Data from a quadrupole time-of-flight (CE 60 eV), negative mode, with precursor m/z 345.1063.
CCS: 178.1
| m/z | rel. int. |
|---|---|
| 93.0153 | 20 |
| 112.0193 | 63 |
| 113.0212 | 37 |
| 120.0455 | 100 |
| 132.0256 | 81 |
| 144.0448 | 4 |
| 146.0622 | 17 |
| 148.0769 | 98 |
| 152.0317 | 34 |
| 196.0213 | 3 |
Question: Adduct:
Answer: [M-H]-
Question: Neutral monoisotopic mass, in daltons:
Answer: 346.1129
Question: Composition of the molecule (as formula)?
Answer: C18H16F2N2O3
Question: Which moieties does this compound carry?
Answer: amide; phenol; benzene ring; aryl fluoride
Question: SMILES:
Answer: O=C(NCC(=O)N1CCCc2cccc(O)c21)c1cc(F)cc(F)c1
